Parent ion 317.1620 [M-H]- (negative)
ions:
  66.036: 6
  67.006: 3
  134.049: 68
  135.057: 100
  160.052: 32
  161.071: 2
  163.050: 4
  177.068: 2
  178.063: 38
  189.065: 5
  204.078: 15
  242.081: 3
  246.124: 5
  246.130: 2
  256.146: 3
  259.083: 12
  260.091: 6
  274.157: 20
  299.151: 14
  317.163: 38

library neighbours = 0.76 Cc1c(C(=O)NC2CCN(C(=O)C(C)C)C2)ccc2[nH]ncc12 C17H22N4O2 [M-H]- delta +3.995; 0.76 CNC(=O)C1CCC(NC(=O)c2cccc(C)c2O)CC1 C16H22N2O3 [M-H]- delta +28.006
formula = C16H22N4O3
smiles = CC(C)CC1C(=O)NCCN1C(=O)c1cc(=O)[nH]c(C2CC2)n1
instrument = Bruker timsTOF Pro 2
collision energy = 40 eV
ccs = 182.2
